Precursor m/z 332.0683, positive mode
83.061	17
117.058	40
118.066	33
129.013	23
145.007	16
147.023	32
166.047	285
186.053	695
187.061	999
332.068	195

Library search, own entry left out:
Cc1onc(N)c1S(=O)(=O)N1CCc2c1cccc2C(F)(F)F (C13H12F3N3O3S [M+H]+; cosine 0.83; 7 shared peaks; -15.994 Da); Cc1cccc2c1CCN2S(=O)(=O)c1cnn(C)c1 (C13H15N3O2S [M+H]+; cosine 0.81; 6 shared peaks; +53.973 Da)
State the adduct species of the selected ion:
[M+H]+
Proposed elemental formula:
C13H12F3N3O2S
Label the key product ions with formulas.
186.053 C9H7F3N+, 118.066 C8H8N+
Any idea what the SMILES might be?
Cn1cnc(S(=O)(=O)N2CCc3c2cccc3C(F)(F)F)c1
Instrument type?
Bruker timsTOF Pro 2
Which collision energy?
stepped 20/40/60 eV
CCS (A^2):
167.1
